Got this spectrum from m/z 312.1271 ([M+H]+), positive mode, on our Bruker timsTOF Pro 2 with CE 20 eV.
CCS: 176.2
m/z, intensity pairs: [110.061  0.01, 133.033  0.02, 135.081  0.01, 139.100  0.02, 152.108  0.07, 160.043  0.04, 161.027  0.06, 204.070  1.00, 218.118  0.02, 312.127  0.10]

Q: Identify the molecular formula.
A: C15H21NO4S
Q: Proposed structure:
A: Cc1ccc(OCCNC(=O)CC2CCS(=O)(=O)C2)cc1
